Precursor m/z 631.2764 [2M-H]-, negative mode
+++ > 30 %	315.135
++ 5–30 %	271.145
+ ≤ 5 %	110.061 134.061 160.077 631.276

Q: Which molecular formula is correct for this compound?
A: C17H20N2O4
Q: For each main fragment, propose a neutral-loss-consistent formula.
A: 315.135 C17H19N2O4-; 271.145 C16H19N2O2-; 134.061 C8H8NO-
Q: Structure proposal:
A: c1(C(=O)O)cc(C)cc(C(=O)NC(C)Cc2c(C)noc2C)c1
Q: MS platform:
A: Bruker timsTOF Pro 2
Q: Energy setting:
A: stepped 20/40/60 eV
Q: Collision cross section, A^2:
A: 256.9
